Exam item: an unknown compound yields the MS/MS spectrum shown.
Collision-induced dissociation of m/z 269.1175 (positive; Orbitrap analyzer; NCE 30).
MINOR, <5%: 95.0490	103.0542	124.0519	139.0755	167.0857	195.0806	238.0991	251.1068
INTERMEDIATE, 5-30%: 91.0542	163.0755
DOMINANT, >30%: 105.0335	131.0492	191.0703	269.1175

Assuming [M+H]+, subtracting the adduct gives 269.1175 - 1.0073 = 268.1102 Da for the neutral.
Neutral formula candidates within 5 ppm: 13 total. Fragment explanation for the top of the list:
C17H16O3 +1.0 ppm, 100%
C14H17FO4 -3.2 ppm, 94%
C12H17ClN4O +4.2 ppm, 70%
C11H17N4O2P +4.9 ppm, 76%
Fragment-based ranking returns C17H16O3; error = +1.0 ppm, RDBE = 10.
Major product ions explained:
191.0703 C11H11O3+, loss of benzene (C6H6)
163.0755 C10H11O2+, loss of C7H6O
131.0492 C9H7O+, loss of C8H10O2
105.0335 C7H5O+, loss of C10H12O2; benzoyl
91.0542 C7H7+, loss of C10H10O3; benzyl/tropylium
Likely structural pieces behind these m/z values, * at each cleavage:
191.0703 *C(=O)C=Cc1ccc(OC)c(OC)c1
163.0755 *C=Cc1ccc(OC)c(OC)c1
131.0492 *C=CC(=O)c1ccccc1
105.0335 *C(=O)c1ccccc1
Compound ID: 3,4-Dimethoxychalcone; molecular formula C17H16O3; SMILES COc1ccc(C=CC(=O)c2ccccc2)cc1OC
